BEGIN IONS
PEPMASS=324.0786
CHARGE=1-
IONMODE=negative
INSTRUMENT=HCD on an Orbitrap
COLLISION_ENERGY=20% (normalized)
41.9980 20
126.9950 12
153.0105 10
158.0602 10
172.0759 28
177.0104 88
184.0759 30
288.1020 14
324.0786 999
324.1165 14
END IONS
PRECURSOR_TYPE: [M-H]-
Give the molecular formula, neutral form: C19H16ClNO2
Precursor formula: C19H15ClNO2-
Major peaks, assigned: 184.0759 C12H10NO-, 177.0104 C10H6ClO-
Enter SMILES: C(=O)(Nc1c(C)cccc1C)C1=Cc2cc(Cl)ccc2OC=C1
Name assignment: 7-chloro-N-(2,6-dimethylphenyl)-1-benzoxepine-4-carboxamide
